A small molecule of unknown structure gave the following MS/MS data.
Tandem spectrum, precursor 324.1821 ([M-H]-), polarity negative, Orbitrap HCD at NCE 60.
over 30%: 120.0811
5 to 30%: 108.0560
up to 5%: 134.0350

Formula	C18H23N5O
Groups	urea, benzene ring
Smiles	Cc1cc(C)cc(NC(=O)N(C)C2CN(c3ccc(C)nn3)C2)c1
